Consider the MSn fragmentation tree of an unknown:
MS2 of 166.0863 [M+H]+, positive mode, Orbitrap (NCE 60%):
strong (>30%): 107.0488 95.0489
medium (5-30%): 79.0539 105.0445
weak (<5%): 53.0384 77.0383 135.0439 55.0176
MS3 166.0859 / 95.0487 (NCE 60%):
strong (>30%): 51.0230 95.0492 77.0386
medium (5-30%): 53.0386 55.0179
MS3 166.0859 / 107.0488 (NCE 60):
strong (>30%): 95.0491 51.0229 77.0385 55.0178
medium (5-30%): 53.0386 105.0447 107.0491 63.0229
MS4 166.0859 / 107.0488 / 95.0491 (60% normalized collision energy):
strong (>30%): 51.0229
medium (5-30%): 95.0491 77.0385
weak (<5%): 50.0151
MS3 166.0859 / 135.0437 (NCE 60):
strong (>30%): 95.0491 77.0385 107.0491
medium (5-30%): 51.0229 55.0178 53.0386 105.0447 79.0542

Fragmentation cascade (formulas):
C9H12NO2+, minus C3H5NO gives C6H7O+
C9H12NO2+, minus C2H5NO gives C7H7O+, minus C gives C6H7O+
C9H12NO2+, minus CH5N gives C8H7O2+
Question: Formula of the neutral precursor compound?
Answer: C9H11NO2
Question: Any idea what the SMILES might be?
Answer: c1cc(CNC)ccc1C(=O)O
Question: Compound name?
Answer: 4-[(methylamino)methyl]benzoic acid
